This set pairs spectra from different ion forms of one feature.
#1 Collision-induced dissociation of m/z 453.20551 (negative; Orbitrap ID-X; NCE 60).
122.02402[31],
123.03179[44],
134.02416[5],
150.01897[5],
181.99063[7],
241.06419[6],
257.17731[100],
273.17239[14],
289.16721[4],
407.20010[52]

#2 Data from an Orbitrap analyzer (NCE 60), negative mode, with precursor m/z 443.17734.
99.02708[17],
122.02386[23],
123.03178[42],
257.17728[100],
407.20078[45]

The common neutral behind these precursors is 408.2073 from 453.20551 as [M+HCOO]-, 408.2079 from 443.17734 as [M+Cl]-.
Question: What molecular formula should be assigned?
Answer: C21H32N2O4S
Question: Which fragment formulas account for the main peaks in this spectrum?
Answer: from the [M+Cl]- precursor, 407.20078 C21H31N2O4S-, 99.02708 C5H7S-
Question: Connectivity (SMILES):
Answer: CCCCC1CCC(C(=O)Nc2ccc(S(=O)(=O)N3CCOCC3)cc2)CC1
